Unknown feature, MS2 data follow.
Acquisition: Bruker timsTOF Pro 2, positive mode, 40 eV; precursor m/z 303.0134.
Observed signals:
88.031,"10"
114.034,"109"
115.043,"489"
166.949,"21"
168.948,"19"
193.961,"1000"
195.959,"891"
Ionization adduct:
[M+H]+
So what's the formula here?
C14H11BrN2O
Contained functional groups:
nitrile, benzene ring, pyridine, aryl bromide
Identify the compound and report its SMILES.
O=c1cc(C)ccn1Cc1ccc(C#N)cc1Br
